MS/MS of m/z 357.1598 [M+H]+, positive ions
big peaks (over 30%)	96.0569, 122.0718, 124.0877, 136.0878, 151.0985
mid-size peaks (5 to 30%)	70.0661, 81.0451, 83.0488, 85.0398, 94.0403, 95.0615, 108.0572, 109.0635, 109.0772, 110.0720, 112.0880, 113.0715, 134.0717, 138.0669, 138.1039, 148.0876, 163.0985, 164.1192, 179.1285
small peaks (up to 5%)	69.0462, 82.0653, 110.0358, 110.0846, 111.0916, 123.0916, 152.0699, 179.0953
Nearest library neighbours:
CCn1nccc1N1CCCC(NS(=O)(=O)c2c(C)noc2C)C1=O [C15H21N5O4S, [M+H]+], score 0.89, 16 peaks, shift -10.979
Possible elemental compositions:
C15H30ClO5P (+1.6 ppm), C15H24N4O4S (+2.0 ppm), C22H25ClO2 (-5.0 ppm), C20H24N2O2S (-9.3 ppm), C11H20N10O2S (+9.5 ppm); 67 CHNOPSFCl formulas within 10 ppm
Composition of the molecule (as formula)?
C15H24N4O4S
Main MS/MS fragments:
151.0985 C7H11N4+; 136.0878 C7H10N3+; 124.0877 C6H10N3+; 122.0718 C6H8N3+; 96.0569 C4H6N3+
2D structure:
N(C1CCCN(c2ccnn2CC)C1=O)S(=O)(=O)CC1CCOC1
Which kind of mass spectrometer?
Bruker timsTOF Pro 2
CE:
60 eV
CCS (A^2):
182.1
